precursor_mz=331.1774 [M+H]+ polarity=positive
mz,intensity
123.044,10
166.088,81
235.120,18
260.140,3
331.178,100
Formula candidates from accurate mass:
C17H22N4O3 (+2.8 ppm), C12H28F2N4S2 (-6.7 ppm), C14H26N4O3S (-7.4 ppm); 37 CHNOPSFCl formulas within 10 ppm
Assigned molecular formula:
C17H22N4O3
Best-matching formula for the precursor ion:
C17H23N4O3+
Give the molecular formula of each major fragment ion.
235.120 C11H15N4O2+; 166.088 C9H12NO2+; 123.044 C7H7O2+
Which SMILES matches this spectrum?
CCc1ccc(C(=O)N2CCOC(c3ccnc(N(C)C)n3)C2)o1
MS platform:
Bruker timsTOF Pro 2
Collision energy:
20 eV
Collision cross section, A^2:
181.3
